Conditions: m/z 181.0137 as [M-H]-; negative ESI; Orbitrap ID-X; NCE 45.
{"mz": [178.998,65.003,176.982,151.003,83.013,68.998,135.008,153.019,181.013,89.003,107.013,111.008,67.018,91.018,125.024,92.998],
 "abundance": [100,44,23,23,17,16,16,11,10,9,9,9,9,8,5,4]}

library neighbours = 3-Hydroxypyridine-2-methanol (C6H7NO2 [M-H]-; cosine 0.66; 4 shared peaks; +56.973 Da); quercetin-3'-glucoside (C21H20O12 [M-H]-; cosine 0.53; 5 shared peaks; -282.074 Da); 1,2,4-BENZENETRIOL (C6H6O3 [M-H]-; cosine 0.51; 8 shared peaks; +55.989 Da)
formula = C8H6O5
fragments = 153.019 C7H5O4-, 151.003 C7H3O4-, 135.008 C7H3O3-, 107.013 C6H3O2-, 89.003 C6HO-
neutral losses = CO (carbon monoxide) to 153.019; CH2O (formaldehyde) to 151.003
class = Benzenoids > Phenols
np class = Polyketides > Phloroglucinols
name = 2,4,6-Trihydroxyisophthalaldehyde
smiles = O=Cc1c(O)cc(O)c(C=O)c1O
reported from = Eucalyptus globulus, Bruguiera sexangula, Bruguiera exaristata
